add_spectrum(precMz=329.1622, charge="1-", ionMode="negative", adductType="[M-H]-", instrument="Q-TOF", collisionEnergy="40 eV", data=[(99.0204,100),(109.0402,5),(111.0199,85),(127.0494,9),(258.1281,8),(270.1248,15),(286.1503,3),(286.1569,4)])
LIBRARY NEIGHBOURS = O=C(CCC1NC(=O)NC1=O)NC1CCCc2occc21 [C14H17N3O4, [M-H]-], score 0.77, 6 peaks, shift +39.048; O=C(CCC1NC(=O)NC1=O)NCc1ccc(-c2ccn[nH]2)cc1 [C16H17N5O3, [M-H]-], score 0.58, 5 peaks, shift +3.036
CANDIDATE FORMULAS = C17H22N4O3 (+0.9 ppm), C10H28ClN6O2P (-1.6 ppm), C17H27FO3S (+9.0 ppm); 40 CHNOPSFCl formulas within 10 ppm
FORMULA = C17H22N4O3
GROUPS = amide, imide, tertiary amine, urea, benzene ring
SMILES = O=C(CCC1NC(=O)NC1=O)NCCN1CCc2ccccc2C1
